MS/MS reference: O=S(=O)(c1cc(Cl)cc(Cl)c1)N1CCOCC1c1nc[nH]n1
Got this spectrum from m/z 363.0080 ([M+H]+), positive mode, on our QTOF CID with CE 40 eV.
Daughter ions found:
intense (>30%): 84.0453 [C4H6NO+] | moderate (5-30%): 70.0409 [C2H4N3+],144.9612 [C6H3Cl2+],172.9674,208.9232 [C6H3Cl2O2S+],293.9761 [C10H10Cl2NO3S+] | faint (<5%): 138.9952,279.9611 [C9H8Cl2NO3S+]
